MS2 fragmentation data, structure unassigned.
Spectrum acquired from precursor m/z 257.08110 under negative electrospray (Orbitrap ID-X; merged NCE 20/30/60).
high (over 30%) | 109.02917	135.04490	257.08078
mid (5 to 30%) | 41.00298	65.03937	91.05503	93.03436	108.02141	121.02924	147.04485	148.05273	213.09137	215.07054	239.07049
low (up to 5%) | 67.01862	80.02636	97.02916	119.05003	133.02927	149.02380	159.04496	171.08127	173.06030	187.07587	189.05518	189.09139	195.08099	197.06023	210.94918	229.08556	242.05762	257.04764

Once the [M-H]- adduct is accounted for, M = 257.08110 + 1.0073 = 258.0884 Da.
Entry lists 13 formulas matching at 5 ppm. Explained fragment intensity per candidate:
C10H15ClN4O2 +0.1 ppm, 95%
C9H15N4O3P +0.8 ppm, 93%
C8H11FN6O3 +2.8 ppm, 92%
C15H14O4 -3.2 ppm, 99%
C6H16FN4O4P -3.7 ppm, 84%
C10H15ClN4O2 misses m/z 195.08099; C15H14O4 gets it as C14H11O-.
Top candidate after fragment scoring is C15H14O4 at -3.2 ppm with RDBE 9.
Can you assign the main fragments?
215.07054 C13H11O3-, loss of C2H2O
147.04485 C9H7O2-, loss of C6H6O2
135.04490 C8H7O2-, loss of C7H6O2
121.02924 C7H5O2-, loss of C8H8O2
109.02917 C6H5O2-, loss of C9H8O2
93.03436 C6H5O-, loss of C9H8O3
91.05503 C7H7-, loss of C8H6O4
65.03937 C5H5-, loss of C10H8O4
41.00298 C2HO-, loss of C13H12O3
Annotation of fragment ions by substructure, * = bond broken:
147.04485 *C1COc2cc(O)ccc2C1
109.02917 *c1ccc(O)cc1O
We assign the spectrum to Demethylvestitol, (R)-, formula C15H14O4, SMILES Oc1ccc(C2COc3cc(O)ccc3C2)c(O)c1.
npclassifier: Shikimates and Phenylpropanoids / Isoflavonoids / Isoflavanones
